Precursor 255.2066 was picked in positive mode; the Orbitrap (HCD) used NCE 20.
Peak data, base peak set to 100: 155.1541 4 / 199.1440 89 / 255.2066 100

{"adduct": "[M+H]+", "neutral_mass": "254.1994", "formula": "C14H26N2O2", "fragments": "199.1440 C10H19N2O2+, 155.1541 C9H19N2+", "rdbe": "3", "smiles": "CC(C)(C)OC(=O)N1CCC2(CCNCC2)CC1"}
